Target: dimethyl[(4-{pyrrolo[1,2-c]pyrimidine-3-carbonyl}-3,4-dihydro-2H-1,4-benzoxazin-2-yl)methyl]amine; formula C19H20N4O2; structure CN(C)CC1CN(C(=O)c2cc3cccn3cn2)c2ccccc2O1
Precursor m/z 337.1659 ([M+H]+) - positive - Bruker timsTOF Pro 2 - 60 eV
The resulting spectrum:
INTENSE (>30%) | 117.045
MODERATE (5-30%) | 90.034 145.040
Collision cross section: 175.2
